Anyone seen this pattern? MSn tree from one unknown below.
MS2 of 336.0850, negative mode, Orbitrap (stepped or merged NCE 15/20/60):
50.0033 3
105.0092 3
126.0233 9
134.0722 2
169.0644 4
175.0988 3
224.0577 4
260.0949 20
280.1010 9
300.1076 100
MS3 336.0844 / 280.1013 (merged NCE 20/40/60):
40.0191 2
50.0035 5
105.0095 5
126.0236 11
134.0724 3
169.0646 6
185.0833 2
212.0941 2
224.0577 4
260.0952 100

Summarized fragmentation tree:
C12H14ClF3N5O-, minus ClFH2 gives C12H12F2N5O-
Name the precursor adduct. [M+Cl]-. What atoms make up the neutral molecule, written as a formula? C12H14F3N5O. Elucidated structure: Cc1nn(C)c(C)c1-c1cc(C(=O)NCC(F)(F)F)[nH]n1.
